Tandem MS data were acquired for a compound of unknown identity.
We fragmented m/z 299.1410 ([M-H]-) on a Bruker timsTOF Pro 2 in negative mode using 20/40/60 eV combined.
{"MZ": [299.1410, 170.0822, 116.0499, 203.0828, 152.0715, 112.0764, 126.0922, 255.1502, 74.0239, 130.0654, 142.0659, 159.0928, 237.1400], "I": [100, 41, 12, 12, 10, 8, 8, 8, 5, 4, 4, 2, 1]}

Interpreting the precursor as [M-H]- gives M = 299.1410 + 1.0073, i.e. 300.1483 Da.
Entry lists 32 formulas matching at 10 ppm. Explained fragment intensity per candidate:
C10H20N8OS +0.7 ppm, 88%
C14H21FN2O4 -0.9 ppm, 82%
C17H20N2O3 +2.9 ppm, 96%
Only C17H20N2O3 explains m/z 255.1502, assigning it to C16H19N2O-; C10H20N8OS does not.
The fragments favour C17H20N2O3 (+2.9 ppm; RDBE 9).
Consistent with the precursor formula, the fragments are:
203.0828 C11H11N2O2-, loss of C6H8O
170.0822 C8H12NO3-, loss of C9H7N
152.0715 C8H10NO2-, loss of C9H9NO
116.0499 C8H6N-, loss of C9H13NO3
112.0764 C6H10NO-, loss of C11H9NO2
Product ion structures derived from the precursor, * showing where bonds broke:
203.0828 *NC(Cc1c[nH]c2ccccc12)C(=O)O
170.0822 *C(NC(=O)C1CCCC1)C(=O)O
152.0715 *C(=O)C(*)NC(=O)C1CCCC1
116.0499 *c1c[nH]c2ccccc12
The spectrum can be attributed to 2-(cyclopentylformamido)-3-(1H-indol-3-yl)propanoic acid, C17H20N2O3, O=C(NC(Cc1c[nH]c2ccccc12)C(=O)O)C1CCCC1.
